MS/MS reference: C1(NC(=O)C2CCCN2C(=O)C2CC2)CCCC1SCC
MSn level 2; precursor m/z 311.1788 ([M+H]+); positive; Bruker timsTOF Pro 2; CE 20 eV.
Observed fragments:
Mass = 70.0652; 138.0919; 166.0868; 243.1528; 311.1791
rel. int. = 10; 100; 66; 2; 7
